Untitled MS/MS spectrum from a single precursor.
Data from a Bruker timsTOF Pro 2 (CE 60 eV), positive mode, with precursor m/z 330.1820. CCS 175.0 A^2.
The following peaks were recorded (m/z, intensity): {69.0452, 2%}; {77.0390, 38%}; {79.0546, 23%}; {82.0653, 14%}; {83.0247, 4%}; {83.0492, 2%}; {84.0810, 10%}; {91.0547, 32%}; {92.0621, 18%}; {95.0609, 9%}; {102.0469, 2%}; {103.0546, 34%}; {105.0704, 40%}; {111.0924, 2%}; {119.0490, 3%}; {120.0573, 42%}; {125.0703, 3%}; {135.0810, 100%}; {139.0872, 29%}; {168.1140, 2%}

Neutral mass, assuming [M+H]+: 330.1820 - 1.0073 = 329.1747 Da.
Considering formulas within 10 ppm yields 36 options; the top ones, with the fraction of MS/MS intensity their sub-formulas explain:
C11H23N9OS +0.3 ppm, 99%
C18H23N3O3 +2.4 ppm, 99%
C12H24N7O2P +5.5 ppm, 100%
Result: C18H23N3O3 (+2.4 ppm, RDBE 9). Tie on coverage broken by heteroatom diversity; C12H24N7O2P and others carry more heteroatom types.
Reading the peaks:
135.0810 C9H11O+, loss of C9H13N3O2
120.0573 C6H6N3+, loss of C12H18O3
105.0704 C8H9+, loss of C10H15N3O3
103.0546 C8H7+, loss of C10H17N3O3
77.0390 C6H5+, loss of C12H19N3O3; phenyl
Cleavage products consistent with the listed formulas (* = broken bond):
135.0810 *Cc1ccc(C)c(OC)c1
105.0704 *Cc1ccc(C)c(*)c1
103.0546 *Cc1ccc(C)c(*)c1
In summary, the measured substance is COc1cc(CC(=O)N2CCCC(c3nc(C)no3)C2)ccc1C, of composition C18H23N3O3.
